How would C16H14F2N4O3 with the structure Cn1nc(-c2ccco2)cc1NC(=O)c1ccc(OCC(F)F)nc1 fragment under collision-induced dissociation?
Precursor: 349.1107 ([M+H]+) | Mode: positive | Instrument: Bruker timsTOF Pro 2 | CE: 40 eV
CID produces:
abundant (over 30%): 186.037
less abundant (5 to 30%): 122.024, 158.042
low abundance (up to 5%): 95.013, 118.047, 165.066, 349.111
CCS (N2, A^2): 187.0
